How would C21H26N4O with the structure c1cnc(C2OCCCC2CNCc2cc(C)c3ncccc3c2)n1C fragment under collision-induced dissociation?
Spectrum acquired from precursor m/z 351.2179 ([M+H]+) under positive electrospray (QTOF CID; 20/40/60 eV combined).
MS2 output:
(122.084,6%) [C7H10N2+] (149.108,7%) [C9H13N2+] (154.066,10%) [C11H8N+] (156.081,100%) [C11H10N+] (167.118,87%) [C9H15N2O+] (179.118,33%) [C10H15N2O+] (322.192,5%) [C20H24N3O+] (351.219,96%) [C21H27N4O+]
Collision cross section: 188.0
